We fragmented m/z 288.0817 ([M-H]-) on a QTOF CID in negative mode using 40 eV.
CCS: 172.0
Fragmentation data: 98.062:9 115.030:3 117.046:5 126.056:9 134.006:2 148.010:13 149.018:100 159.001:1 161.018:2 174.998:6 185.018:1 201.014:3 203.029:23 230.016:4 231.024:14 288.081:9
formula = C14H15N3O2S
groups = amide; lactam; benzene ring; thiazole
smiles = CCN1CC(C(=O)Nc2ccc3scnc3c2)CC1=O
